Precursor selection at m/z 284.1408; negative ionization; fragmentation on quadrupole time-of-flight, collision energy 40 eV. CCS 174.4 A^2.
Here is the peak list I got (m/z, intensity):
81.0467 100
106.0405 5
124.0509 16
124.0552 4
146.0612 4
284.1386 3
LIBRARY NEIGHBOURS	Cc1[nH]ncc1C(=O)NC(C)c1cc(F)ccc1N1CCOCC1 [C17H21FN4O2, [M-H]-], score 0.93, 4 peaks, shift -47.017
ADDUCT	[M-H]-
CANDIDATE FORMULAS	C9H19N9S (-1.2 ppm), C16H19N3O2 (+1.2 ppm), C9H16FN9O (+6.6 ppm); 22 CHNOPSFCl formulas within 10 ppm
FORMULA	C16H19N3O2
SMILES	C1(c2ccccc2)OCCC1CNC(=O)c1cc(C)n[nH]1
NAME	3-methyl-N-{[(2S,3R)-2-phenyloxolan-3-yl]methyl}-1H-pyrazole-5-carboxamide
